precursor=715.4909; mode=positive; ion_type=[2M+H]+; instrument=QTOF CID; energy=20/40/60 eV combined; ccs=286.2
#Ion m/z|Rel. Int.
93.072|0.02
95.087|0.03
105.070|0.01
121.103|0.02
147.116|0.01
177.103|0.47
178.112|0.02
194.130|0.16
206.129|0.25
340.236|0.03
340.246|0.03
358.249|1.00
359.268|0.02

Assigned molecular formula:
C21H31N3O2
Assign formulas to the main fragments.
358.249 C21H32N3O2+, 206.129 C11H16N3O+, 194.130 C10H16N3O+, 177.103 C10H13N2O+
How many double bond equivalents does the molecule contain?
8
What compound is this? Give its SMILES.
C1CCC(c2cc(C(=O)N3CC4(CCC4)C3C3CCOCC3)[nH]n2)CC1
